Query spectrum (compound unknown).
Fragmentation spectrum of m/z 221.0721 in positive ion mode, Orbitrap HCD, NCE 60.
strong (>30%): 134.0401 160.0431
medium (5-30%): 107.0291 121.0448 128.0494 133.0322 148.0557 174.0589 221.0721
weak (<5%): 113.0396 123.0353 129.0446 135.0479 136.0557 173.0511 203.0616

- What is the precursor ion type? [M+H]+
- What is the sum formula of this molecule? C11H9FN2O2
- What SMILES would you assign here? Cc1cc(C(=O)O)nn1-c1ccc(F)cc1
